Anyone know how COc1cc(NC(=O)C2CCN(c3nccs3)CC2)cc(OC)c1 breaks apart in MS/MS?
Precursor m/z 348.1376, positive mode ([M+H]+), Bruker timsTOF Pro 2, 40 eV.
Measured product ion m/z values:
strong (>30%): 113.017 167.064
medium (5-30%): 195.059 139.033 177.048 115.013 166.056
weak (<5%): 169.061
Collision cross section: 186.8
